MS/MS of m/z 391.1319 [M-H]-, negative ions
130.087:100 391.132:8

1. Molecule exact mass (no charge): 392.1406
2. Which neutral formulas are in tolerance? C25H19F3O (+1.0 ppm), C12H29N2O8PS (+2.4 ppm), C19H24N2O5S (-3.6 ppm), C13H23F3N2O8 (-3.8 ppm); 74 CHNOPSFCl formulas within 5 ppm
3. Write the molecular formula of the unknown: C19H24N2O5S
4. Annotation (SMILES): COc1cccc(-c2nc(CC(=O)NC(CC(C)C)C(=O)O)cs2)c1OC
5. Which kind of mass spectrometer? Orbitrap ID-X, MSn scans merged into one pseudo-MS2
6. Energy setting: merged NCE 20/30/40/60
